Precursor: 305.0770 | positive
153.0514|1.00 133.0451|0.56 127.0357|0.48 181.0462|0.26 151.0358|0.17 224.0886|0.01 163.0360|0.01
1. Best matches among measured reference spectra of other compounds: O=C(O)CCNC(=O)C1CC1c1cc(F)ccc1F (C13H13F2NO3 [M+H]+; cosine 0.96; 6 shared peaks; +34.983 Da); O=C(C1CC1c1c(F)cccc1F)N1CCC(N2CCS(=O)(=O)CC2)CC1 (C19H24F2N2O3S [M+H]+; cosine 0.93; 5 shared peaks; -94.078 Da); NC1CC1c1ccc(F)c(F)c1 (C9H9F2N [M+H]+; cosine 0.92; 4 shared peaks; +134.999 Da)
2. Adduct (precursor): [M+H]+
3. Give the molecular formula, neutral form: C12H14F2N2O3S
4. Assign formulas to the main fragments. 153.0514 C9H7F2+; 133.0451 C9H6F+; 127.0357 C7H5F2+
5. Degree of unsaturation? 6
6. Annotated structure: NS(=O)(=O)CCNC(=O)C1CC1c1cc(F)ccc1F
7. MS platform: Bruker timsTOF Pro 2
8. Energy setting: 40 eV
9. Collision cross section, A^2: 165.8
